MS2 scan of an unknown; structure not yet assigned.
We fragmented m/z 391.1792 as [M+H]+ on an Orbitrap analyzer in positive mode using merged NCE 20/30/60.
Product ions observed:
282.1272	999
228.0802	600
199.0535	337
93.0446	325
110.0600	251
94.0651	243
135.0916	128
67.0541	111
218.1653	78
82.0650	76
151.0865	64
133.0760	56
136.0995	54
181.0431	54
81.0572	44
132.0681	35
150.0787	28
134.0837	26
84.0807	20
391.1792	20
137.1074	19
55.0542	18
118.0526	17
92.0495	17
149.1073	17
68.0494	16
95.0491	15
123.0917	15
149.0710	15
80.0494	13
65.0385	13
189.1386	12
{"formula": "C19H26N4O3S", "smiles": "Cc1cccnc1OC1CCN(S(=O)(=O)c2c3c(nn2C)CCCC3)CC1"}
